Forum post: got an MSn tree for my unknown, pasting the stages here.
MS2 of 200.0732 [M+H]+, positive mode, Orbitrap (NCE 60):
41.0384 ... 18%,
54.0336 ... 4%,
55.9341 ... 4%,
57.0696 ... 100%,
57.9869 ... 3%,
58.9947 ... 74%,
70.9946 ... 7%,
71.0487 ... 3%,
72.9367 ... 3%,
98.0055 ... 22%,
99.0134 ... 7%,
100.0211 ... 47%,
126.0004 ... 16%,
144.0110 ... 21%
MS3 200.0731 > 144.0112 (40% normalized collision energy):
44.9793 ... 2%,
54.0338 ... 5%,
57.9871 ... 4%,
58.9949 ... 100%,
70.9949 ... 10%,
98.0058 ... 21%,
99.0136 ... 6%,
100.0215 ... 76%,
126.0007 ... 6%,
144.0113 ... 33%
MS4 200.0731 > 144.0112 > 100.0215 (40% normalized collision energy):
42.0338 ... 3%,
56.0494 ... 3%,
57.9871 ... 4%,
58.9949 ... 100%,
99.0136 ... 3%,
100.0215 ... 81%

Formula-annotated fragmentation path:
C9H14NO2S+ -(C4H8)-> C5H6NO2S+ -(CO2)-> C4H6NS+
Give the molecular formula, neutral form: C9H13NO2S
Structure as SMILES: CC(C)(C)Cc1ncc(C(=O)O)s1
